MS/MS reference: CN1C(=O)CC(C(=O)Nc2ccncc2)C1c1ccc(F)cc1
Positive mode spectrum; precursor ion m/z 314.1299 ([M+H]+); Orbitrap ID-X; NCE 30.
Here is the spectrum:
ProductMz, Rel. Int., label
95.060, 85, C5H7N2+
96.044, 79, C5H6NO+
121.039, 223, C6H5N2O+
138.071, 262, C8H9FN+
149.071, 563, C8H9N2O+
177.066, 1000, C9H9N2O2+
314.131, 25, C17H17FN3O2+
